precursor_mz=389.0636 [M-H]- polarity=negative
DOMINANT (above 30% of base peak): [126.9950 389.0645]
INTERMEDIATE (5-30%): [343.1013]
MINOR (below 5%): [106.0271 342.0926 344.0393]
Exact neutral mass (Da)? 390.0707
What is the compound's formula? C15H14ClF3N4O3
Candidate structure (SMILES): O=C(O)c1ccc(OCCN2CCn3c(nnc3C(F)(F)F)C2)c(Cl)c1
MS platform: Bruker timsTOF Pro 2
Collision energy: stepped 20/40/60 eV
Collision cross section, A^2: 210.5
